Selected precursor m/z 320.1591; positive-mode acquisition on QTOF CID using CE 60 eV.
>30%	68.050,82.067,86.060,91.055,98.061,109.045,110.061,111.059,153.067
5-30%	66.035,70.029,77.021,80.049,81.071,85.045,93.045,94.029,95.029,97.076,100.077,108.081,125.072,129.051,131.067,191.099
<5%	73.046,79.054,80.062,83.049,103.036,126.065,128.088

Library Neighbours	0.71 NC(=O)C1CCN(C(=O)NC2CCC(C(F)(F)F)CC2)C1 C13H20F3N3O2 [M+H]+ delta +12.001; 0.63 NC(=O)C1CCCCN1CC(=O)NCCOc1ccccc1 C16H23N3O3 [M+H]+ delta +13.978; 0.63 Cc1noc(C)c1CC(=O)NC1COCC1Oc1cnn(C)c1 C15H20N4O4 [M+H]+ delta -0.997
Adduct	[M+H]+
Candidate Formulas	C9H18FN9O3 (+0.5 ppm), C14H20F3N3O2 (+3.3 ppm), C16H21N3O4 (-4.3 ppm), C12H25N5OS2 (+5.5 ppm), C16H27ClFNS (-5.8 ppm); 30 CHNOPSFCl formulas within 10 ppm
Formula	C14H20F3N3O2
Fragments	153.067 C7H9N2O2+; 131.067 C7H9F2+; 111.059 C7H8F+; 109.045 C7H6F+; 98.061 C5H8NO+; 82.067 C5H8N+; 81.071 C6H9+; 68.050 C4H6N+
Smiles	Cc1noc(C)c1CNC(=O)NC(C1CCCC1)C(F)(F)F
